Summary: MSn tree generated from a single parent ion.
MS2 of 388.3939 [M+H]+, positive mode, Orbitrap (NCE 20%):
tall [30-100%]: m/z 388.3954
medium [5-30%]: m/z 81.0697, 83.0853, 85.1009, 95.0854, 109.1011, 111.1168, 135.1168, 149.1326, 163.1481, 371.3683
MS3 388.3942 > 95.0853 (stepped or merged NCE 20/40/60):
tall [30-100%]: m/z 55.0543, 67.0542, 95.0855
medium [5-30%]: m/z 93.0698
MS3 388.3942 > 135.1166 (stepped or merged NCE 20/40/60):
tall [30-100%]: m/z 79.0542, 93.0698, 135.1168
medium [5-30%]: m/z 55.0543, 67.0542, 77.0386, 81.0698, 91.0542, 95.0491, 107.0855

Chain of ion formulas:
C27H50N+ -(C20H39N)-> C7H11+
C27H50N+ -(C17H35N)-> C10H15+
1. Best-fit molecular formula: C27H49N
2. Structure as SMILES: CC(C)CCCC(C)C1CCC2C3CCC4CC(N)CCC4(C)C3CCC12C
